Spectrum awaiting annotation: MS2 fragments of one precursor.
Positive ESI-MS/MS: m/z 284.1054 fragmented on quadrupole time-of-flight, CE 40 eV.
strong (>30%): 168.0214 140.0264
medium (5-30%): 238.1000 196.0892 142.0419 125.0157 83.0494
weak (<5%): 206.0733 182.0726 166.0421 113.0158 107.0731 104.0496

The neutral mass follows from [M+H]+ as 284.1054 - 1.0073 = 283.0981 Da.
Formula: C14H18ClNO3, +2.1 ppm, RDBE 6 (one of 30 candidates at 10 ppm).
Which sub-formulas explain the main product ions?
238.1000 C13H17ClNO+, loss of formic acid (or H2O + CO) (CH2O2)
196.0892 C11H15ClN+, loss of C3H4O3
168.0214 C8H7ClNO+, loss of C6H12O2
142.0419 C7H9ClN+, loss of C7H10O3
140.0264 C7H7ClN+, loss of C7H12O3
125.0157 C7H6Cl+, loss of C7H13NO3; chlorobenzyl
107.0731 C7H9N+, loss of C7H10ClO3
104.0496 C7H6N+, loss of C7H13ClO3
83.0494 C5H7O+, loss of C9H12ClNO2
Candidate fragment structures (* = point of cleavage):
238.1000 *CC(C)(C)CC(=O)Nc1ccc(C)c(Cl)c1
168.0214 *C(=O)Nc1ccc(C)c(Cl)c1
142.0419 *Nc1ccc(C)c(Cl)c1
140.0264 *Nc1ccc(C)c(Cl)c1
Taken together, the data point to Cc1ccc(NC(=O)CC(C)(C)CC(=O)O)cc1Cl (C14H18ClNO3).
